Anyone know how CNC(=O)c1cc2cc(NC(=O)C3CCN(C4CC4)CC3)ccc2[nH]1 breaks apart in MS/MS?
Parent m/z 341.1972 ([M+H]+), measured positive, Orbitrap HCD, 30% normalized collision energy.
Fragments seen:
91.054	76
124.112	66
128.107	29
152.107	999
159.092	40
212.083	39
310.155	32
341.197	119
